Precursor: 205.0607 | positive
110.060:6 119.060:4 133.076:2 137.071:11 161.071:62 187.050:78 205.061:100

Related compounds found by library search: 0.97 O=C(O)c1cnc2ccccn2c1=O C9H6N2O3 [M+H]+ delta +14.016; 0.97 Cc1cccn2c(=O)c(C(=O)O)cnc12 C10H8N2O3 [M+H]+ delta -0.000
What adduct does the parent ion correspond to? [M+H]+
Neutral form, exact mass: 204.0535
Which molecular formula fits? C10H8N2O3
What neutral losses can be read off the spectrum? H2O (water) to 187.050, CO2 (carbon dioxide) to 161.071
From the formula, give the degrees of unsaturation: 8
Output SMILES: Cc1ccn2c(=O)c(C(=O)O)cnc2c1
Which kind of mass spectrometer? Orbitrap ID-X
Collision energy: NCE 20
